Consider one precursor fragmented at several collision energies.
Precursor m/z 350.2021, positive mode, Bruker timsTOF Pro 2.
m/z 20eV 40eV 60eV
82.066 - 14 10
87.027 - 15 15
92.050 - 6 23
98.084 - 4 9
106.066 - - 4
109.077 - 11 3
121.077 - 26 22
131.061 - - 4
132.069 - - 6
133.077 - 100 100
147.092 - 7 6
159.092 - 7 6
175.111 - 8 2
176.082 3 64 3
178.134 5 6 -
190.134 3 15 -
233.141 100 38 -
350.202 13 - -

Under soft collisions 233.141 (C12H17N4O+) leads; under hard collisions 133.077 (C8H9N2+) leads.
Q: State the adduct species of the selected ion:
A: [M+H]+
Q: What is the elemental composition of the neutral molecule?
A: C17H27N5OS
Q: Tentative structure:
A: CN1CCN(c2ncccc2CNC(=O)N(C)C2CCSC2)CC1
Q: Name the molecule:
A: 3-methyl-1-{[2-(4-methylpiperazin-1-yl)pyridin-3-yl]methyl}-3-(thiolan-3-yl)urea
